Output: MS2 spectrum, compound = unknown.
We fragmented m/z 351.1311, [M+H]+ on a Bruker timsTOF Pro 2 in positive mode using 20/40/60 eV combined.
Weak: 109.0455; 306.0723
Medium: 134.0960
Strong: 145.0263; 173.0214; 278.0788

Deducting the [M+H]+ adduct from the precursor gives 351.1311 - 1.0073 = 350.1238 Da.
Of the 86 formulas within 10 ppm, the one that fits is C18H17F3N2O2 (-1.1 ppm, RDBE 10).
Which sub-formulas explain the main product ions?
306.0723 C16H11F3NO2+, loss of dimethylamine or ethylamine (C2H7N)
278.0788 C15H11F3NO+, loss of C3H7NO
173.0214 C8H4F3O+, loss of C10H14N2O
145.0263 C7H4F3+, loss of C11H14N2O2
134.0960 C9H12N+, loss of C9H6F3NO2
Assign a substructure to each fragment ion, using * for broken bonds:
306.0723 *C(=O)C(NC(=O)c1ccccc1C(F)(F)F)c1ccccc1
278.0788 *C(NC(=O)c1ccccc1C(F)(F)F)c1ccccc1
173.0214 *C(=O)c1ccccc1C(F)(F)F
145.0263 *c1ccccc1C(F)(F)F
Identified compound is N,N-dimethyl-2-phenyl-2-{[2-(trifluoromethyl)phenyl]formamido}acetamide; C18H17F3N2O2; CN(C)C(=O)C(NC(=O)c1ccccc1C(F)(F)F)c1ccccc1
